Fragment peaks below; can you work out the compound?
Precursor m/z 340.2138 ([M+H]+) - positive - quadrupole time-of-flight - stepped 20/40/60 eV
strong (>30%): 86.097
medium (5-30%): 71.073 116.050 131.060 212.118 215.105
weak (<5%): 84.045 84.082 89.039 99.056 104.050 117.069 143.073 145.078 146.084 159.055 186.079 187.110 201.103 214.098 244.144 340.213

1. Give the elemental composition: C19H25N5O
2. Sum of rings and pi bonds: 10
3. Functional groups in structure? tertiary amine; benzene ring; pyrazole
4. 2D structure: CCC(c1nc(-c2cccc(Cn3nc(C)cc3C)c2)no1)N(C)C
